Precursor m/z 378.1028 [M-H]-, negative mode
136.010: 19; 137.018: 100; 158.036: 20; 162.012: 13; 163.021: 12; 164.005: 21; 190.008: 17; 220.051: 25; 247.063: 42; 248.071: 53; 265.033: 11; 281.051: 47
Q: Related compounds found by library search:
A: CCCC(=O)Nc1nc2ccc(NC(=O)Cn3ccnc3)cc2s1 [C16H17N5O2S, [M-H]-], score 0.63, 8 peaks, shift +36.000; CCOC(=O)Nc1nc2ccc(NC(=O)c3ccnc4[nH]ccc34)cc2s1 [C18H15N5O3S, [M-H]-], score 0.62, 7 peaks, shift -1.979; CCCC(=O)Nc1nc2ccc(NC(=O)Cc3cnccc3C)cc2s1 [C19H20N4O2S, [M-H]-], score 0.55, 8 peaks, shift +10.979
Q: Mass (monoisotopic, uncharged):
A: 379.1103
Q: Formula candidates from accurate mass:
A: C19H17N5O2S (-0.6 ppm), C18H22Cl2F3N (+5.1 ppm), C15H17N5O7 (-7.2 ppm), C9H23Cl2N7O5 (-9.7 ppm); 125 CHNOPSFCl formulas within 10 ppm
Q: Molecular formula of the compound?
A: C19H17N5O2S
Q: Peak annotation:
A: 190.008 C8H4N3OS-, 162.012 C7H4N3S-, 158.036 C8H4N3O-
Q: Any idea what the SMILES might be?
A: CCCC(=O)Nc1nc2ccc(NC(=O)c3ccnc4[nH]ccc34)cc2s1
Q: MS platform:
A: Bruker timsTOF Pro 2
Q: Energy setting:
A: 60 eV
Q: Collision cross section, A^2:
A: 199.9
